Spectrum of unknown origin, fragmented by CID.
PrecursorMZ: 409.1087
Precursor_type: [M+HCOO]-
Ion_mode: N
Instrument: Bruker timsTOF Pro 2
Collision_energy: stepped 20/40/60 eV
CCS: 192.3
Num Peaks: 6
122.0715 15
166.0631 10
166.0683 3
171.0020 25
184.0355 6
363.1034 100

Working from [M+HCOO]-: M = 409.1087 - 44.9982 = 364.1105 Da.
formula_candidates=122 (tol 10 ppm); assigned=C17H18ClFN4O2; error=+0.7 ppm; rdbe=10
How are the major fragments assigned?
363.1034 C17H17ClFN4O2-, loss of formic acid from the adduct (CH2O2)
171.0020 C8H5ClFO-, loss of C10H14N4O3
122.0715 C6H8N3-, loss of C12H11ClFNO4
The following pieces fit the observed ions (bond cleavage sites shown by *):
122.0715 *Cn1cc(C2CC2)nn1
ID: Fc1ccc(C2CN(C(=O)Cn3cc(C4CC4)nn3)CCO2)cc1Cl  FORMULA: C17H18ClFN4O2
